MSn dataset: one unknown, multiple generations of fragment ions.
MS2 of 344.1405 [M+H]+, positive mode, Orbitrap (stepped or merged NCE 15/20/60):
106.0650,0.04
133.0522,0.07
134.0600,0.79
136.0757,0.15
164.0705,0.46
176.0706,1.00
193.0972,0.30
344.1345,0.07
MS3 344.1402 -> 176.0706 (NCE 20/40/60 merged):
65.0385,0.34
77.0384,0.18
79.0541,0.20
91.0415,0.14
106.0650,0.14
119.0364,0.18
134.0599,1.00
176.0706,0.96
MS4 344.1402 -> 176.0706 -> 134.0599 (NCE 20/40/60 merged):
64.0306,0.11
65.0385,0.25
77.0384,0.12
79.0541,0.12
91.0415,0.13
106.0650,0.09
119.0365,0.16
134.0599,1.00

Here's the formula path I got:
C18H19FN3O3+ -(C8H9FN2O)-> C10H10NO2+ -(C2H2O)-> C8H8NO+
1. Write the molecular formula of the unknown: C18H18FN3O3
2. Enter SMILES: Cc1noc(C)c1-c1ccc(CNC(=O)NCc2ccc(F)cc2)o1
